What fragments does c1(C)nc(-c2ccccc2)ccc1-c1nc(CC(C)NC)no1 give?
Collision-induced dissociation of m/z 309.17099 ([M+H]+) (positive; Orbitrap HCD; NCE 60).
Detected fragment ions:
m/z:
196.07595 186.09158 169.08879 168.08100 167.07316 153.05747 141.06996 58.06516
Intensity:
0.305 0.139 0.118 1.000 0.394 0.093 0.628 0.634
